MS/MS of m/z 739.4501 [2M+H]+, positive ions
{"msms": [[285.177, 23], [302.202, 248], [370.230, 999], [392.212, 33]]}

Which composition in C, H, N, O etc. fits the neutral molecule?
C22H28FN3O
Notes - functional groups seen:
amide, aniline nitrogen, nitrile, benzene ring, piperidine, aryl fluoride
In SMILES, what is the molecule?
N#Cc1c(F)cccc1N1CCC(C2CCCCCN2C(=O)C2CC2)CC1
Instrument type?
Bruker timsTOF Pro 2
Energy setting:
20/40/60 eV combined
Collision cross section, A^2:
254.4
